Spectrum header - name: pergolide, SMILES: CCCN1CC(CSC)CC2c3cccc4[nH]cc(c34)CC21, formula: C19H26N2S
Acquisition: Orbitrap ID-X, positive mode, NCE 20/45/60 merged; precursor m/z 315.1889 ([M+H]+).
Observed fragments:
315.189 100
208.112 29
193.089 9
180.081 9
167.073 12
154.065 12
72.081 7
61.010 7
